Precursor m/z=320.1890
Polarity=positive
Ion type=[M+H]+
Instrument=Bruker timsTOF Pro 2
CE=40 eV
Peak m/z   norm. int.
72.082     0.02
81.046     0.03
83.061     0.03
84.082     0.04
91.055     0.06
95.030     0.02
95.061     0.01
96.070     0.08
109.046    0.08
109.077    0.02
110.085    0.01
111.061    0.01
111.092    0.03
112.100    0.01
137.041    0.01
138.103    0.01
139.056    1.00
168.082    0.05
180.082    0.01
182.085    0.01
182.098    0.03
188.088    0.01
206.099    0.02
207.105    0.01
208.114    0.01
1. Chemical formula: C16H22FN5O
2. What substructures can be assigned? alcohol, tertiary amine, benzene ring, pyrrolidine, aryl fluoride
3. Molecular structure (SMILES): CN(C)C1CN(Cc2cc(CO)ccc2F)CC1n1ccnn1
